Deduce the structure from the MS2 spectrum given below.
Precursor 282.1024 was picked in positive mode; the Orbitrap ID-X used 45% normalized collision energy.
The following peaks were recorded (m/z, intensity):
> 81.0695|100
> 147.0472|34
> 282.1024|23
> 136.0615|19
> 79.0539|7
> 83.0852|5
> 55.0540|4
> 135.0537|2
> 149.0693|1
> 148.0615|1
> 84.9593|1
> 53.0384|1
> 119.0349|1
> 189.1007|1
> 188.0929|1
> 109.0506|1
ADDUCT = [M+H]+
FORMULA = C11H15N5O2S
SMILES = O=S1(=O)CCC(CNc2ncnc3[nH]ncc23)CC1
